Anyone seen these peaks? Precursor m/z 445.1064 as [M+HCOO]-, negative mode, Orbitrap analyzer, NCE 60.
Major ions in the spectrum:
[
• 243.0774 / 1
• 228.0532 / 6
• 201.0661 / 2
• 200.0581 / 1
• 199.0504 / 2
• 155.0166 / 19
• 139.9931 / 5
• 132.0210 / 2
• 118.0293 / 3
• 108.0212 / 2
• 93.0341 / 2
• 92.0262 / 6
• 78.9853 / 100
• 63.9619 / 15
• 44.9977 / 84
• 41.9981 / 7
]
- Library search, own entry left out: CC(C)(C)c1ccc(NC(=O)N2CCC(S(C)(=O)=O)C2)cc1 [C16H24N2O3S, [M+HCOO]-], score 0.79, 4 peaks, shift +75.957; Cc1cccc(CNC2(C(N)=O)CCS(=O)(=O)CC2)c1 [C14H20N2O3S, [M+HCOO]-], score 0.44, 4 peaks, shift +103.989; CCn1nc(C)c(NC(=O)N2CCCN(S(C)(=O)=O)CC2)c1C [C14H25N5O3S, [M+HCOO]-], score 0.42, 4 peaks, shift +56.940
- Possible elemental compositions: C18H22F2N2O2S2 (-2.2 ppm), C20H20N2O5S (-2.7 ppm), C16H22ClN4O4P (+3.7 ppm); 101 CHNOPSFCl formulas within 5 ppm
- Empirical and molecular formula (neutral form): C20H20N2O5S
- Do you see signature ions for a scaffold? 41.9981 = cyanate
- Unsaturation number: 12
- Moieties: amide, sulfone, methoxy, benzene ring
- Annotated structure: c1(-c2nc(CCNC(=O)c3cccc(S(C)(=O)=O)c3)co2)ccc(OC)cc1
